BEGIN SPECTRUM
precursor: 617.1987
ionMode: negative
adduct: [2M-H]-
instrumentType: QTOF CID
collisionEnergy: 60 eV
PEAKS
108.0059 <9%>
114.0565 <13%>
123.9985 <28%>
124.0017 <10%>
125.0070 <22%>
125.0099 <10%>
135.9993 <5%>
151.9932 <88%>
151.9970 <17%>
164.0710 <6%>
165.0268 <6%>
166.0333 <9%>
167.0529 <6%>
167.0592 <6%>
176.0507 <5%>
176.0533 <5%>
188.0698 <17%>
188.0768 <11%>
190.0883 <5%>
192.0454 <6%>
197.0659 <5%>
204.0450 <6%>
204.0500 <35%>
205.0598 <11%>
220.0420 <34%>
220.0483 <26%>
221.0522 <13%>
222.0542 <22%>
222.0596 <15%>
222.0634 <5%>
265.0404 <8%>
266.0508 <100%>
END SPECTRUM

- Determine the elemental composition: C15H19NO4S
- Key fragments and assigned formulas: 266.0508 C12H12NO4S-, 222.0596 C11H12NO2S-, 204.0500 C11H10NOS-, 188.0698 C11H10NO2-, 151.9932 C7H4O2S-, 125.0070 C6H5OS-, 123.9985 C6H4OS-, 114.0565 C5H8NO2-
- Top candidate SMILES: CC(C)S(=O)c1ccc(C(=O)N2CCCC2C(=O)O)cc1
- Library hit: 1-[4-(propane-2-sulfinyl)benzoyl]pyrrolidine-2-carboxylic acid
